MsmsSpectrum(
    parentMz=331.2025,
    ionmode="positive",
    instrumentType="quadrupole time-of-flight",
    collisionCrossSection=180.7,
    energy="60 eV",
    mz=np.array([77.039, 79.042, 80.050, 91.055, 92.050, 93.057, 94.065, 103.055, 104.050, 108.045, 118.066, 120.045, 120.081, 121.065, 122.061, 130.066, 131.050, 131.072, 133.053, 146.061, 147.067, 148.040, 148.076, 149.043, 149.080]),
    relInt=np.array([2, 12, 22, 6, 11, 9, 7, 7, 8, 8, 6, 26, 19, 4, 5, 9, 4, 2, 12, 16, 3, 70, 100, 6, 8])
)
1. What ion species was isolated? [M+H]+
2. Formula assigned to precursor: C19H27N2O3+
3. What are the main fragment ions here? 148.076 C9H10NO+, 148.040 C8H6NO2+, 120.045 C7H6NO+
4. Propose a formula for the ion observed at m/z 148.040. C8H6NO2+
5. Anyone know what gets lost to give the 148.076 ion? C10H17NO2
6. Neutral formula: C19H26N2O3
7. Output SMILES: O=C(C1CCOC1c1ccncc1)N1CCOCC(C2CCC2)C1
